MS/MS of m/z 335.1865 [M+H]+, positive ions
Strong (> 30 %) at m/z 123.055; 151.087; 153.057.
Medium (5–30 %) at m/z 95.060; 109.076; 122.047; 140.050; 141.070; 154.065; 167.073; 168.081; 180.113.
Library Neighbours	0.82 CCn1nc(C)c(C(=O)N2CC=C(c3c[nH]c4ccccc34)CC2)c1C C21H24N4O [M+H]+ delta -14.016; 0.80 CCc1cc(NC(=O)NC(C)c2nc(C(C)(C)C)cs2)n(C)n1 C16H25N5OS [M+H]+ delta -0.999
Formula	C20H22N4O
Fragments	153.057 C11H7N+, 151.087 C8H11N2O+, 123.055 C6H7N2O+
Groups	amide; nitrile; benzene ring; pyrazole
Smiles	C(C)n1nc(C)c(C(=O)N2CC=C(c3ccc(C#N)cc3)CC2)c1C
Instrument	Orbitrap ID-X
Collision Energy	60% (normalized)
